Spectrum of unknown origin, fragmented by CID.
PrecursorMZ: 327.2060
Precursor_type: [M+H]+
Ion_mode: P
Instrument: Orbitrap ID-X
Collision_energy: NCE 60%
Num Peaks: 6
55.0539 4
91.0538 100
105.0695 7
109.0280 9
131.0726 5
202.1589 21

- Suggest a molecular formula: C20H26N2O2
- Functional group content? amide; benzene ring; furan
- Any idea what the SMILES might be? CCCCCCc1ccc(C(C)=NNC(=O)c2ccoc2C)cc1
